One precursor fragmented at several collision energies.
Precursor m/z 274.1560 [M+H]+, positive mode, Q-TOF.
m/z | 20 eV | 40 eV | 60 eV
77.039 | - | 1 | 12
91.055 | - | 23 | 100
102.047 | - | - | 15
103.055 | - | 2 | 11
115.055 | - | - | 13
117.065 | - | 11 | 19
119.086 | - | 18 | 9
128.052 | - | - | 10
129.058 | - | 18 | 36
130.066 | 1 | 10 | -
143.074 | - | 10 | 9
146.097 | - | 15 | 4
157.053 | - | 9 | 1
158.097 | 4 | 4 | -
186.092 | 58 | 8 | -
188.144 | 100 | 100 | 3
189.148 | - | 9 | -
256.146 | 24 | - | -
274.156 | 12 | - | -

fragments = 256.146 C15H18N3O+, 119.086 C9H11+, 103.055 C8H7+, 102.047 C8H6+, 91.055 C7H7+, 77.039 C6H5+
formula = C15H19N3O2
name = 1-[3-(propan-2-yl)phenyl]-5-propyl-1H-1,2,3-triazole-4-carboxylic acid
smiles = n1(-c2cccc(C(C)C)c2)nnc(C(=O)O)c1CCC
